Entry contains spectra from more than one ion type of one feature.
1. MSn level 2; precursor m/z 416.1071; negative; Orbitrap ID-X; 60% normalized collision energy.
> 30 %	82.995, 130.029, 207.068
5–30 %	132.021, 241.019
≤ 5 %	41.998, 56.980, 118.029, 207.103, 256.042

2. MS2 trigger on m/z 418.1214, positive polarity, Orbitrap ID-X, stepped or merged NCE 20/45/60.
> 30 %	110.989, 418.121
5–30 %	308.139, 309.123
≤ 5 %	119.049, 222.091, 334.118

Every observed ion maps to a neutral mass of 417.1144 from 416.1071 as [M-H]-, 417.1141 from 418.1214 as [M+H]+.
Formula	C23H19N3O3S
Fragments	from the [M+H]+ precursor, 308.139 C18H18N3O2+; 110.989 C5H3OS+
Smiles	COc1ccc(-c2c(NC(=O)c3cccs3)n(-c3ccccc3)nc(C)c2=O)cc1
